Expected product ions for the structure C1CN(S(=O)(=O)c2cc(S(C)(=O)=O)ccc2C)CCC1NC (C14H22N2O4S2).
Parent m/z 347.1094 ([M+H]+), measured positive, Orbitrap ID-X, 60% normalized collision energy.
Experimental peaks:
107.0490 = 100; 169.0318 = 21 C8H9O2S+; 187.0424 = 14; 197.0379 = 10; 90.0464 = 6 C7H6+; 82.0650 = 4 C5H8N+; 55.0542 = 4 C4H7+; 83.0729 = 4 C5H9N+; 79.0542 = 4 C6H7+; 62.9899 = 3 CH3OS+; 68.0494 = 3 C4H6N+; 95.0491 = 3; 78.0463 = 2
